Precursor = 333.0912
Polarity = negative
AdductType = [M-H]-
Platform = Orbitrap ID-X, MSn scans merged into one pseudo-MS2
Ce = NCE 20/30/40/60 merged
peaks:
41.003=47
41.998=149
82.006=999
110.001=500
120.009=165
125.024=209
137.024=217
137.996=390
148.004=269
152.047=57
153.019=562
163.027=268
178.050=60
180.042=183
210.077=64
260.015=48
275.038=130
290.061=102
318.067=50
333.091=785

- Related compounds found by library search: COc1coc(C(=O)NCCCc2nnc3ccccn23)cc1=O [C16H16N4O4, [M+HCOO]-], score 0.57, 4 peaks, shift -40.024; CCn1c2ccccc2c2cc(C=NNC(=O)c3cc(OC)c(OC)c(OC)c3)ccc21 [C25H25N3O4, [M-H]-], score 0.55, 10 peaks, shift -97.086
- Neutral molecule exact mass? 334.0987
- Elemental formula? C16H18N2O4S
- Which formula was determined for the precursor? C16H17N2O4S-
- Peak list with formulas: 318.067 C15H14N2O4S-; 210.077 C10H12NO4-; 180.042 C9H8O4-; 178.050 C9H8NO3-; 152.047 C8H8O3-; 41.998 CNO-
- Neutral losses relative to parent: CH3 (a methyl radical) to 318.067
- Substructures: amide; methoxy; benzene ring; thiophene
- Top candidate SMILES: COc1cc(C(=O)NN=Cc2ccsc2C)cc(OC)c1OC
